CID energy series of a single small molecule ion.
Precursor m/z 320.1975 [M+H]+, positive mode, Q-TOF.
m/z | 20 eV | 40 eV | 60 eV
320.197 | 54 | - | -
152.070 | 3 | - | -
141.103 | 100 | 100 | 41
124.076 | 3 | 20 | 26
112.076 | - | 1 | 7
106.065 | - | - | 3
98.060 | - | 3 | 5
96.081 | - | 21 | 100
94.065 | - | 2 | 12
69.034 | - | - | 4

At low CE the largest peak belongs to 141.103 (C7H13N2O+); by high CE, 96.081 (C6H10N+) is largest.
What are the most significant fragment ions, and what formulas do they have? 141.103 C7H13N2O+, 124.076 C7H10NO+, 96.081 C6H10N+, 94.065 C6H8N+
MolecularFormula: C17H25N3O3
Which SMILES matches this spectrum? c1(OC)ccc(CCNC(=O)C(C)N2CCC(C(N)=O)C2)cc1
